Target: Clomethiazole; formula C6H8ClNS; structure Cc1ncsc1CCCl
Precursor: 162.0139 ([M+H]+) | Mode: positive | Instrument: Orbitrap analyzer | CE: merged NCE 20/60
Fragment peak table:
strong [> 30 %] at m/z 113.0292	162.0139.
medium [5–30 %] at m/z 65.0384	112.0215	126.0372.
weak [≤ 5 %] at m/z 70.9948	72.0026	80.0493	99.0262.
